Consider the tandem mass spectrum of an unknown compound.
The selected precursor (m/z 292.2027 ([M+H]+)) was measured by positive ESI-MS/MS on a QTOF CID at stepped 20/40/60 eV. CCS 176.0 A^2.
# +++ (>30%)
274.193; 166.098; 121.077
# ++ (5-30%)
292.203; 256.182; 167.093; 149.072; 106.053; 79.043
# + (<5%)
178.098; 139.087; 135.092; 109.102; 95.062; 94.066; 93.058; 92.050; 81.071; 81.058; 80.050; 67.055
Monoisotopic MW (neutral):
291.1947
Ion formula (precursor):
C16H26N3O2+
The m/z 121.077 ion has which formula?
C7H9N2+
NEUTRAL_LOSSES:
H2O (water) to 274.193, H4O2 (two waters) to 256.182
Empirical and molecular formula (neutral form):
C16H25N3O2
Canonical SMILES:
C(NC(=O)c1cc(N(C)C)ccn1)C1(O)CCCCCC1
